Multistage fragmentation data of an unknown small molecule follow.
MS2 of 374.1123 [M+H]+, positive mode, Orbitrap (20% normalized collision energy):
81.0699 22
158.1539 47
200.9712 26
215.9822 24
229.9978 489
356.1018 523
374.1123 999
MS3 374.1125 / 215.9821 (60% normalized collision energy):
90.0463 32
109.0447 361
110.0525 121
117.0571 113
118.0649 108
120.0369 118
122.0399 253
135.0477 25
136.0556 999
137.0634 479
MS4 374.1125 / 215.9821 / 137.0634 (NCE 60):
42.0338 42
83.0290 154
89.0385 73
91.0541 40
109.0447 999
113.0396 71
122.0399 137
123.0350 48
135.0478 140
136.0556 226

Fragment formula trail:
C17H26BrFNO2+, minus C9H18O2 gives C8H8BrFN+, minus Br gives C8H8FN+
Molecular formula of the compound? C17H25BrFNO2
Suggested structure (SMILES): OCC(CNCC(O)c1ccc(F)c(Br)c1)CC1CCCC1
